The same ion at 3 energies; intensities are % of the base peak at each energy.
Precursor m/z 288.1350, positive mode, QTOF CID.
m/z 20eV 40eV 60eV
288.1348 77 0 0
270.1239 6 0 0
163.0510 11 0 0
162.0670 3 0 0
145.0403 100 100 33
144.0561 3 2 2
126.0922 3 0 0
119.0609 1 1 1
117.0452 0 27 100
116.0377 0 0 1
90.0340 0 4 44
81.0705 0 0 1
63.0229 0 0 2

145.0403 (C8H5N2O+) is most intense at low collision energy but is overtaken by 117.0452 (C7H5N2+) at high collision energy.
adduct	[M+H]+
formula	C15H17N3O3
smiles	O=C(NC1CCC(C(=O)O)CC1)c1cc2cccnc2[nH]1
